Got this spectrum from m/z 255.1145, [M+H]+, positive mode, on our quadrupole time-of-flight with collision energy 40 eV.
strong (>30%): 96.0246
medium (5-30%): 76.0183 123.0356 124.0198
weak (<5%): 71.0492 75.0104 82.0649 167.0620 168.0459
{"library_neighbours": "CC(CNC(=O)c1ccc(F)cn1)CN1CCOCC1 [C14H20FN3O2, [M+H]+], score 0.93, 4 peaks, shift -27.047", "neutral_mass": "254.1067", "formula": "C12H15FN2O3", "rdbe": "6", "name": "4-(5-fluoropyridine-2-carbonyl)-2-(methoxymethyl)morpholine", "smiles": "COCC1CN(C(=O)c2ccc(F)cn2)CCO1"}
